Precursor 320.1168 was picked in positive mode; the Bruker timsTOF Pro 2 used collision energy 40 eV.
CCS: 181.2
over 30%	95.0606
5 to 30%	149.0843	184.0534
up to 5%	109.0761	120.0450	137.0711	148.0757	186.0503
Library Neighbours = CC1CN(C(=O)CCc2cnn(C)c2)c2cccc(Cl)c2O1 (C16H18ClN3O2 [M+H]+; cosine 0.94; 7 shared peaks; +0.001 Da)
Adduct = [M+H]+
Formula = C16H18ClN3O2
Fragments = 184.0534 C9H11ClNO+, 109.0761 C6H9N2+, 95.0606 C5H7N2+
Smiles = c1c(CCC(=O)N2CC(C)Oc3ccc(Cl)cc32)cnn1C
